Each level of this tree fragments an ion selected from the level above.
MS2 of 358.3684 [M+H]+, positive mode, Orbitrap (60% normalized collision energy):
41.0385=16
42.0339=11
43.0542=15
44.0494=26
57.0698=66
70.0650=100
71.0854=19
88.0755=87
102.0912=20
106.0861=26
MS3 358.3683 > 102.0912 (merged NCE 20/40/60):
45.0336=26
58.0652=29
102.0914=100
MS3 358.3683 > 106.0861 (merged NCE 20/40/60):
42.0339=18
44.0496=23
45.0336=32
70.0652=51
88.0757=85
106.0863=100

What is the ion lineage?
C22H48NO2+ -(C17H36O)-> C5H12NO+
C22H48NO2+ -(C18H36)-> C4H12NO2+
Formula: C22H47NO2
Class: Organonitrogen compounds / Amines
Name: Stearyldiethanolamine
Smiles: CCCCCCCCCCCCCCCCCCN(CCO)CCO
